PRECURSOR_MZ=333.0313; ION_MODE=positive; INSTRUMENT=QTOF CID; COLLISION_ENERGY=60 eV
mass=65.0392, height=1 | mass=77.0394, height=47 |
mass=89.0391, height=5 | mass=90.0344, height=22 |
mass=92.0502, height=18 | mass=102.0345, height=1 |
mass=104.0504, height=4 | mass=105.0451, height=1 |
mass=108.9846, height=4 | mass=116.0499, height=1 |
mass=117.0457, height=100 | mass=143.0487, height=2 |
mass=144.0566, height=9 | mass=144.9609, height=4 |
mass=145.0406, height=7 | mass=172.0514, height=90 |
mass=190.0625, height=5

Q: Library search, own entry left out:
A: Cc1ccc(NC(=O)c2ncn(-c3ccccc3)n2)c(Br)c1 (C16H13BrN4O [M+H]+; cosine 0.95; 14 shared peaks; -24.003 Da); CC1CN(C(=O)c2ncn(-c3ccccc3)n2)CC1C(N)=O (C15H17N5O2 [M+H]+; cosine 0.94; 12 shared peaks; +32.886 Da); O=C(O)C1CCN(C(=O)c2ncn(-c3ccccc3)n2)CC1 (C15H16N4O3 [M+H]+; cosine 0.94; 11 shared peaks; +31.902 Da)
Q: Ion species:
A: [M+H]+
Q: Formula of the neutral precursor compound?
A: C15H10Cl2N4O
Q: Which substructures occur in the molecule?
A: amide; benzene ring; aryl chloride
Q: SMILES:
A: O=C(Nc1cc(Cl)ccc1Cl)c1ncn(-c2ccccc2)n1
